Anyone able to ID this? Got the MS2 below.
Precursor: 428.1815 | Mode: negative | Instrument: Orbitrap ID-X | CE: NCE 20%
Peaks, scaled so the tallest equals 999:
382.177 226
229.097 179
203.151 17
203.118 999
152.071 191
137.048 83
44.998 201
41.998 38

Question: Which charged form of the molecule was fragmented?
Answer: [M+HCOO]-
Question: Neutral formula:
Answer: C21H25N3O4
Question: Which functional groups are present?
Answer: lactam; methoxy; urea; benzene ring
Question: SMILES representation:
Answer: COc1ccc(NC(=O)NCC2CC(=O)N(c3ccc(C)cc3)C2)cc1OC
